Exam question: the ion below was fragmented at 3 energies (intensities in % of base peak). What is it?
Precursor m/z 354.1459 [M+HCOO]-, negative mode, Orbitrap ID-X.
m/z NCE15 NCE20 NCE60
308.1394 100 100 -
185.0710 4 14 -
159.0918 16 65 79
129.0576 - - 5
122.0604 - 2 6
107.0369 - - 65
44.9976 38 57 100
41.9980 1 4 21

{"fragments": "308.1394 C18H18N3O2-; 159.0918 C10H11N2-; 107.0369 C6H5NO-; 41.9980 CNO-", "formula": "C18H19N3O2", "smiles": "COc1ccccc1NC(=O)NCCc1c[nH]c2ccccc12"}
